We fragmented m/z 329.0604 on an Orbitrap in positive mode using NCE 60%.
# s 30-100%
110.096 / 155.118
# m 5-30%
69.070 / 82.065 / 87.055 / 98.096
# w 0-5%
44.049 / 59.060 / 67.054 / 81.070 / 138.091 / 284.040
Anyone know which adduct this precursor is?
[M+H]+
Theoretical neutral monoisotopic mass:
328.0535
Which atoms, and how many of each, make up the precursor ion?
C12H18BrN4O2+
Product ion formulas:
155.118 C8H15N2O+; 110.096 C7H12N+; 98.096 C6H12N+; 87.055 C3H7N2O+; 69.070 C5H9+
Deduce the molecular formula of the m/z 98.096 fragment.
C6H12N+
Mass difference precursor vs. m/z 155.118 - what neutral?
C4H3BrN2O
Predicted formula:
C12H17BrN4O2
What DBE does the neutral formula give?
6
Contained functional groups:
amide, tertiary amine, piperidine, pyrimidine, aryl bromide
Proposed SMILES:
NC(=O)CN1CCC(COc2ncc(Br)cn2)CC1
